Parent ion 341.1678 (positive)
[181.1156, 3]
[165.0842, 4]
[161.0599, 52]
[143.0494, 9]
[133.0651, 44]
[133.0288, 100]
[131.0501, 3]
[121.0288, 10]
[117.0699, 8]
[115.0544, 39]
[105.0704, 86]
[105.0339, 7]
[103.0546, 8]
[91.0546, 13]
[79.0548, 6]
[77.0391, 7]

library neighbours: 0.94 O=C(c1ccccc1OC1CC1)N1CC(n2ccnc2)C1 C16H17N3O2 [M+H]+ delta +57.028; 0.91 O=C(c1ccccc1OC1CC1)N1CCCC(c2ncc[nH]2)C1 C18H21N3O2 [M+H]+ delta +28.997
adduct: [M+H]+
formula: C17H22F2N2O3
fragments: 161.0599 C10H9O2+; 133.0288 C8H5O2+; 105.0704 C8H9+
smiles: C=CCOc1ccccc1C(=O)N1CCN(CC(F)(F)CO)CC1
instrument: Bruker timsTOF Pro 2
collision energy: 40 eV
ccs: 178.4
